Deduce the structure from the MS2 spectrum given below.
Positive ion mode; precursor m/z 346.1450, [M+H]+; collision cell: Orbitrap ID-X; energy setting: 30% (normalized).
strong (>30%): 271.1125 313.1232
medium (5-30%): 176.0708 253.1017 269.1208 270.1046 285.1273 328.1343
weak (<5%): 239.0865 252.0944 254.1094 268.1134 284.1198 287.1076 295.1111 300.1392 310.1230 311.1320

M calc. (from [M+H]+): 346.1450 - 1.0073 = 345.1377 Da
Even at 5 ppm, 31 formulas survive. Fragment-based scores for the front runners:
C13H21FN5O3P +3.2 ppm, 99%
C22H19NO3 +3.6 ppm, 98%
C14H20F5NO3 +4.0 ppm, 94%
C12H17F2N7O3 +4.7 ppm, 98%
Tie-break: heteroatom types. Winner C22H19NO3 (+3.6 ppm, RDBE 14); runner-up C13H21FN5O3P needs more element kinds.
Explaining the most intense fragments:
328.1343 C22H18NO2+, loss of water (H2O)
313.1232 C22H17O2+, loss of H3NO
285.1273 C21H17O+, loss of CH3NO2
271.1125 C20H15O+, loss of C2H5NO2
176.0708 C10H10NO2+, loss of C12H10O
Thus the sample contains HDAC8-IN-1 (C22H19NO3), drawn as COc1ccc(C=CC(=O)NO)c(-c2ccc(-c3ccccc3)cc2)c1.
